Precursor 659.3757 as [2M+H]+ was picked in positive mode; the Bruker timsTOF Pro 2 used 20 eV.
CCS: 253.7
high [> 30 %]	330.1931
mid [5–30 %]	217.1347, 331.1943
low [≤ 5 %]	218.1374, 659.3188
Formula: C17H23N5O2
Smiles: CC(=O)N1CC(C)CN(Cc2nc(N(C)C)no2)c2ccccc21
